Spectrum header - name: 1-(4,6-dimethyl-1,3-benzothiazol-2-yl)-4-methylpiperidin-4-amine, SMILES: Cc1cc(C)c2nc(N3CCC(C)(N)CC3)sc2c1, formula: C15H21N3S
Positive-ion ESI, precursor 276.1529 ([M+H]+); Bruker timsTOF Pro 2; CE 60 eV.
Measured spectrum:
{"mz": [77.0396, 91.0549, 93.0713, 97.0114, 103.0549, 105.0704, 117.0577, 118.0652, 121.0113, 130.0658, 135.0265, 137.0429, 145.0767, 148.0221, 149.0296, 162.0377, 163.0451, 164.0533, 176.0413, 191.0644],
 "intensity": [6, 7, 3, 10, 5, 7, 4, 4, 5, 15, 6, 12, 4, 44, 29, 28, 35, 100, 4, 44]}
